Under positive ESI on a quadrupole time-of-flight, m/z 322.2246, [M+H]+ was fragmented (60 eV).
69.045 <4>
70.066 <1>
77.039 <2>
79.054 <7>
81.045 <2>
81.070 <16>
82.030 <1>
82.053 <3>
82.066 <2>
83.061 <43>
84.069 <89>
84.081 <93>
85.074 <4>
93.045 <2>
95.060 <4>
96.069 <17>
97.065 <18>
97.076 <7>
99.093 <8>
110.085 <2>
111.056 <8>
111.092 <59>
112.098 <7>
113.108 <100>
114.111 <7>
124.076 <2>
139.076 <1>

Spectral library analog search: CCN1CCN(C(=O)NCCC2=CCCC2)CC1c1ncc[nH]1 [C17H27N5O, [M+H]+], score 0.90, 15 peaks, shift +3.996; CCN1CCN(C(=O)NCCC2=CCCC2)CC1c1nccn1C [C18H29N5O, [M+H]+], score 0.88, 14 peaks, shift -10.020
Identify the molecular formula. C16H27N5O2
Major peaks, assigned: 113.108 C6H13N2+; 111.092 C6H11N2+; 84.081 C5H10N+; 84.069 C4H8N2+; 83.061 C4H7N2+
Top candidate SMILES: C(C)N1CCN(C(=O)NCCC2CCCO2)CC1c1ncc[nH]1
Identity: 4-ethyl-3-(1H-imidazol-2-yl)-N-[2-(oxolan-2-yl)ethyl]piperazine-1-carboxamide
